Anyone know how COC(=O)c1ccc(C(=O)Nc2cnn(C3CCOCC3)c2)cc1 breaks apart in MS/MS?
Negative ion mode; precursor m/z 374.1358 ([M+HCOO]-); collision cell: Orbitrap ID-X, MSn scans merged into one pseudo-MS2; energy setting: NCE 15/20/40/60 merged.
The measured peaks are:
# m/z,abundance
44.998,0.04
108.020,0.51
120.022,0.12
121.029,0.39
216.054,0.04
243.065,0.23
244.073,0.09
328.130,1.00
